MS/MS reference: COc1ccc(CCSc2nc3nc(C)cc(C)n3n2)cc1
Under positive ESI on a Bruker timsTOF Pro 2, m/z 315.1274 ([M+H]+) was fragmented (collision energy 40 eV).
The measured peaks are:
77.0384 8
79.0542 16
91.0545 4
103.0545 16
105.0702 59
120.0573 12
134.0723 4
135.0808 100
148.0747 2
149.0823 5
152.0290 4
154.0438 3
167.0528 4
181.0545 10
